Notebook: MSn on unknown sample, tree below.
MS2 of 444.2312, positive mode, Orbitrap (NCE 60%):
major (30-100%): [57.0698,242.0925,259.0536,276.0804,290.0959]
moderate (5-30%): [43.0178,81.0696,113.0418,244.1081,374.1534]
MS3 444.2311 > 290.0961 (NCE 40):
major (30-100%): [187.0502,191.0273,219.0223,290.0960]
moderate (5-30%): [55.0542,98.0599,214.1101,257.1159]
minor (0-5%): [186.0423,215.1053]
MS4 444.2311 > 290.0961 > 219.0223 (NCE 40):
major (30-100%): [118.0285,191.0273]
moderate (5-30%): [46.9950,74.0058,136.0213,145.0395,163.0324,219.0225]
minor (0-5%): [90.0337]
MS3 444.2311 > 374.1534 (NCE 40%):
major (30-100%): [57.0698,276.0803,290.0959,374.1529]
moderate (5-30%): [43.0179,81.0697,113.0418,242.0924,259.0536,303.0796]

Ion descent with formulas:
C24H34N3O3S+ -(C5H10)-> C19H24N3O3S+
- which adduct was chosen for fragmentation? [M+H]+
- Chemical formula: C24H33N3O3S
- Putative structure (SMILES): CCCCCn1c(SCC(=O)C(C)(C)C)nc2cc(C(=O)N3CCCC3)ccc2c1=O
